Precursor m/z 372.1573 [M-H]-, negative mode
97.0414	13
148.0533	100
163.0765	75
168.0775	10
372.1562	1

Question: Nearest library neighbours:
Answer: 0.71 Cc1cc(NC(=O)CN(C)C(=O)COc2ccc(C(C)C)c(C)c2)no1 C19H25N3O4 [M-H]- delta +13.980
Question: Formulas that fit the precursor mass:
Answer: C19H23N3O5 (+2.2 ppm), C20H24FN3OS (+5.8 ppm), C13H28ClN3O7 (+8.0 ppm), C24H23NO3 (-8.6 ppm); 75 CHNOPSFCl formulas within 10 ppm
Question: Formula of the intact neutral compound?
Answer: C19H23N3O5
Question: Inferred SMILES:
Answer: c1c(C=CC)ccc(OCC(=O)N(C)CC(=O)Nc2cc(C)on2)c1OC
Question: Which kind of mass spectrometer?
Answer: Bruker timsTOF Pro 2
Question: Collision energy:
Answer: 20/40/60 eV combined
Question: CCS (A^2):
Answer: 197.8
